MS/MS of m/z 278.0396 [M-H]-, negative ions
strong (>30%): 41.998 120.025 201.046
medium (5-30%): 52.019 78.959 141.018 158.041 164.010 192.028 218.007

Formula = C12H10FN3O2S
Groups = amide, urea, benzene ring, thiophene, aryl fluoride
Name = TPCA-1
Smiles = NC(=O)Nc1sc(-c2ccc(F)cc2)cc1C(N)=O
Instrument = Orbitrap ID-X
Collision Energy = NCE 60
